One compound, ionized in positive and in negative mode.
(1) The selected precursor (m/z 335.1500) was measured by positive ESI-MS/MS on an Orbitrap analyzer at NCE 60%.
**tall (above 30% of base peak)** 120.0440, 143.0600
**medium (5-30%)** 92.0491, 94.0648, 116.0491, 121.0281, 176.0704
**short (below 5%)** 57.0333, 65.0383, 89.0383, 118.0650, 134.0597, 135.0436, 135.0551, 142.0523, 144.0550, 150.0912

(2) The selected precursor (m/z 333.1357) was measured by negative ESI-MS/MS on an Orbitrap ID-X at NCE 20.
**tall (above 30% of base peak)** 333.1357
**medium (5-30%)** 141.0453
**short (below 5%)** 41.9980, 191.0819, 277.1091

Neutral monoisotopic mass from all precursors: 334.1427 from 335.1500 as [M+H]+; 334.1430 from 333.1357 as [M-H]-.
FORMULA: C19H18N4O2
FRAGMENTS: from the [M+H]+ precursor, 176.0704 C10H10NO2+, 143.0600 C9H7N2+, 120.0440 C7H6NO+, 116.0491 C8H6N+, 94.0648 C6H8N+
SMILES: CCC(=O)Nc1ccc(C(=O)NN=Cc2c[nH]c3ccccc23)cc1
